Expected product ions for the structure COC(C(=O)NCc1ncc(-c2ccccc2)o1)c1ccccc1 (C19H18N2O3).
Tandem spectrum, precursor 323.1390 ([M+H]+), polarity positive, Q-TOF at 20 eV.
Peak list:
103.054 4
105.034 4
121.065 14
143.073 4
158.061 48
185.071 15
186.078 8
230.097 2
234.092 10
248.107 8
262.087 7
263.118 11
273.103 36
291.114 100
323.139 9
